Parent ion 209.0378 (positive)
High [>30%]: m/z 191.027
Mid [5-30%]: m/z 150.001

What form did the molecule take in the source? [M+H]+. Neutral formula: C9H8N2O2S. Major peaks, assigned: 191.027 C9H7N2OS+. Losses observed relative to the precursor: H2O (water) to 191.027. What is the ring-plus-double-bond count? 7. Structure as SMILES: Cc1nc(-c2c[nH]cc2C(=O)O)cs1. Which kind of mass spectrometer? Orbitrap ID-X. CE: 30% (normalized).
